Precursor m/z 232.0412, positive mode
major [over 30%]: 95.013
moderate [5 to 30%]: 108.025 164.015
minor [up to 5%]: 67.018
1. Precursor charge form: [M+H-CH3OH]+
2. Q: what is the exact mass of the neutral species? 263.0594
3. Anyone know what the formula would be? C13H10FNO4
4. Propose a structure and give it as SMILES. COC(=O)c1ccc(F)cc1NC(=O)c1ccoc1
5. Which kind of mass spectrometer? Bruker timsTOF Pro 2
6. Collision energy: 40 eV
7. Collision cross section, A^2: 142.7
